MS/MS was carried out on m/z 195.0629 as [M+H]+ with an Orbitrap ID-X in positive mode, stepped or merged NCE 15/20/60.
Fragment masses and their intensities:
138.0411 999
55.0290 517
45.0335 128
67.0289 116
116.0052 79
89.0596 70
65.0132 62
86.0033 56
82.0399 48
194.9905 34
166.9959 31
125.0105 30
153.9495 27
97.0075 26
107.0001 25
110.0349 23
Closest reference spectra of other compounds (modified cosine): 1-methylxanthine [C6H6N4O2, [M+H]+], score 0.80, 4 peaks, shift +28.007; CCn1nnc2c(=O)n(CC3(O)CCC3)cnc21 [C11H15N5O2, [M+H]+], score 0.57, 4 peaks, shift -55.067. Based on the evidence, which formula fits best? C6H6N6O2. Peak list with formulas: 138.0411 C4H4N5O+. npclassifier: Alkaloids > Pseudoalkaloids > pteridine alkaloids. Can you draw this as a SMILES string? Cn1nnc2c(C(N)=O)ncn2c1=O. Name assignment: temozolomide. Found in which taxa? Taiwanofungus camphoratus.
